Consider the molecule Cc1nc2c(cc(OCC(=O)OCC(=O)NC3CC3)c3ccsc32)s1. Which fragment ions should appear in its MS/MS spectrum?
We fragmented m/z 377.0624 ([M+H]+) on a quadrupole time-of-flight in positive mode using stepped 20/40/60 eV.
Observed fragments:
dominant (30-100%): 377.0636 220.9970 234.0048 190.0330
intermediate (5-30%): 151.9757 219.9894 164.9837 128.0716 280.0098 203.9942 261.9998 206.0098 222.9949 320.0056 121.0114 236.0012 162.0377 191.9945
minor (0-5%): 162.9684 70.0657
Ion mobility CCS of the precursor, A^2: 185.4
